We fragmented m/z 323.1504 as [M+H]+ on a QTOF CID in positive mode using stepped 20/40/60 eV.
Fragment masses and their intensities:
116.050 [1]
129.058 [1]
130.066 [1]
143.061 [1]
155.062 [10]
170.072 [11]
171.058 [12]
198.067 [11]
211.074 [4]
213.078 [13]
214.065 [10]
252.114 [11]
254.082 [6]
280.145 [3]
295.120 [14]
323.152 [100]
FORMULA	C18H18N4O2
GROUPS	benzene ring; pyrimidine
SMILES	c1cnc(Oc2ccc(-c3noc(CCC4CCC4)n3)cc2)nc1
